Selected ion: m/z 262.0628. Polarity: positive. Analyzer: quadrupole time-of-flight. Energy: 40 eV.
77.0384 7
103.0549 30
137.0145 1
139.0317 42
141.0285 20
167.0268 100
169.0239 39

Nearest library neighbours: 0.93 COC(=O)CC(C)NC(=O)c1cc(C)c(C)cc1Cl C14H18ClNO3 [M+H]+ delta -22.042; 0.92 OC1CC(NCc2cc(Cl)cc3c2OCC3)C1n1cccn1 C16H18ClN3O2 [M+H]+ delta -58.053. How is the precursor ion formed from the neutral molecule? [M+H-NH3]+. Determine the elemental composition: C14H15ClN2O2. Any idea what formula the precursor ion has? C14H13ClNO2+. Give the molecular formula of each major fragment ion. 167.0268 C9H8ClO+; 139.0317 C8H8Cl+; 103.0549 C8H7+; 77.0384 C6H5+. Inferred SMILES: C#CCC(NC(=O)c1cc(C)c(C)cc1Cl)C(N)=O. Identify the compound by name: 2-[(2-chloro-4,5-dimethylphenyl)formamido]pent-4-ynamide.
